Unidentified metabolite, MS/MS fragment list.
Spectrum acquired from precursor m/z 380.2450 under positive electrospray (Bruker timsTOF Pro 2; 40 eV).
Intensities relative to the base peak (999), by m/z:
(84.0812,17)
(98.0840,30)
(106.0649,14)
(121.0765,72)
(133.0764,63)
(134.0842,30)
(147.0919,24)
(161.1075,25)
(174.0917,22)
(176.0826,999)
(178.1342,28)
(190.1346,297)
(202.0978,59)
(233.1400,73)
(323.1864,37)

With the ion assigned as [M+H]+, the free molecule has mass 380.2450 - 1.0073 = 379.2377.
My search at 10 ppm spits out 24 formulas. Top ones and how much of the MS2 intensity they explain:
C22H29N5O +1.4 ppm, 100%
C19H30FN5O2 -1.7 ppm, 98%
C20H34N3O2P -3.0 ppm, 94%
C19H33N5OS -7.5 ppm, 98%
The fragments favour C22H29N5O (+1.4 ppm; RDBE 11).
Identify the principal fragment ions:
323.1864 C19H23N4O+, loss of C3H7N
233.1400 C12H17N4O+, loss of C10H13N
202.0978 C11H12N3O+, loss of C11H18N2
190.1346 C11H16N3+, loss of C11H14N2O
176.0826 C9H10N3O+, loss of C13H20N2
133.0764 C8H9N2+, loss of C14H21N3O
121.0765 C7H9N2+, loss of C15H21N3O
98.0840 C5H10N2+, loss of C17H20N3O
Portions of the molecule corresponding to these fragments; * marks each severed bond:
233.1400 *C(=O)NCc1ccc(N2CCN(C)CC2)nc1
190.1346 *Cc1ccc(N2CCN(C)CC2)nc1
98.0840 *N1CCN(C)CC1
Compound: Cc1ccc2c(c1)CCN(C(=O)NCc1ccc(N3CCN(C)CC3)nc1)C2; Formula: C22H29N5O
